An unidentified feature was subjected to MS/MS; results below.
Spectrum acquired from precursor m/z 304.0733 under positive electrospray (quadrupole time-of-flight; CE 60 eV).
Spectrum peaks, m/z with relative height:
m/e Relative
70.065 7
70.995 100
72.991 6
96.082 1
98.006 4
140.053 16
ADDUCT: [M+H]+
FORMULA: C12H12F3N3OS
SMILES: CC(C)c1nc(Cn2nc(C(F)(F)F)ccc2=O)cs1
